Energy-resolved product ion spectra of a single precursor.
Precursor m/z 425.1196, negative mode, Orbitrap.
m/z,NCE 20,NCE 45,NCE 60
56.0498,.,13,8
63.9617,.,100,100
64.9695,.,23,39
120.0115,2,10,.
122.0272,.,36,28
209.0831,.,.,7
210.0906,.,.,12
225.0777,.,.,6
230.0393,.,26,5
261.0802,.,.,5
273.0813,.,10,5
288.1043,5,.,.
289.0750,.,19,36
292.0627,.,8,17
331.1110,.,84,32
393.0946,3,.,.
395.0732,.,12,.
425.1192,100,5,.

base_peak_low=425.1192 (C19H25N2O5S2-); base_peak_high=63.9617 (O2S-)
Q: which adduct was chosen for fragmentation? [M-H]-
Suggest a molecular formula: C19H26N2O5S2
Canonical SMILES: CC(C)NS(=O)(=O)c1ccc(-c2ccc(OC)cc2S(=O)(=O)NC(C)C)cc1
Molecule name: N~2~,N~4~'-diisopropyl-4-methoxy[1,1'-biphenyl]-2,4'-disulfonamide
